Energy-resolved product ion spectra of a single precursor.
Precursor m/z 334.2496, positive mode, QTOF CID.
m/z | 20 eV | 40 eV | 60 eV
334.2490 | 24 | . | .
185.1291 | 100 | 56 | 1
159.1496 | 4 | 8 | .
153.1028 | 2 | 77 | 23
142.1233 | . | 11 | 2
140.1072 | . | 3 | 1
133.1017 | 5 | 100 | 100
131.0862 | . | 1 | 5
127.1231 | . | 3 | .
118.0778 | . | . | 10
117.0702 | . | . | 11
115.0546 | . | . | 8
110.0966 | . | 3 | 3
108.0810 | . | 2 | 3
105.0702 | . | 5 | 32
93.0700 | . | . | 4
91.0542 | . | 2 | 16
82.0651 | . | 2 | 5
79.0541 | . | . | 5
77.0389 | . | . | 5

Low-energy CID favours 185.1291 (C9H17N2O2+), whereas high-energy CID favours 133.1017 (C10H13+).
Adduct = [M+H]+
Fragments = 185.1291 C9H17N2O2+; 153.1028 C8H13N2O+; 142.1233 C8H16NO+; 133.1017 C10H13+; 118.0778 C9H10+; 117.0702 C9H9+; 105.0702 C8H9+; 91.0542 C7H7+
Formula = C19H31N3O2
Name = 3-{[1-(2-methoxyethyl)pyrrolidin-3-yl]methyl}-1-[(2,4,6-trimethylphenyl)methyl]urea
Smiles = COCCN1CCC(CNC(=O)NCc2c(C)cc(C)cc2C)C1
